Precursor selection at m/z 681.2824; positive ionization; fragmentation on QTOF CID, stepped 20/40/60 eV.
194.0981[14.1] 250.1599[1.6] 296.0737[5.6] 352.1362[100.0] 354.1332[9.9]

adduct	[2M+Na]+
neutral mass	329.1461
formula	C16H24FNO3S
